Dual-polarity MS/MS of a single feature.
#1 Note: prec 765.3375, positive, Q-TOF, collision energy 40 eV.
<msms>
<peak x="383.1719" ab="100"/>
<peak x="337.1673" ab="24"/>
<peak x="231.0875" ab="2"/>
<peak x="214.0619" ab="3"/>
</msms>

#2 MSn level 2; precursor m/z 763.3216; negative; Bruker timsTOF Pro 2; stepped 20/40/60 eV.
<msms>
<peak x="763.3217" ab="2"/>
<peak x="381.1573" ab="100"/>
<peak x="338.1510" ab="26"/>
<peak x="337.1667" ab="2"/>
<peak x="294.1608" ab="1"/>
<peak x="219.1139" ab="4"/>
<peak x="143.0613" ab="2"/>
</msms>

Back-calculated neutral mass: 382.1651 from 765.3375 as [2M+H]+, 382.1644 from 763.3216 as [2M-H]-.
1. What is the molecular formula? C20H22N4O4
2. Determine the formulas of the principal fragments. from the [2M+H]+ precursor, 383.1719 C20H23N4O4+; 337.1673 C19H21N4O2+
3. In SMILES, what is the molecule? NC(=O)c1cc(C(=O)N2C(C(=O)O)CC3CCCCC32)nn1-c1ccccc1
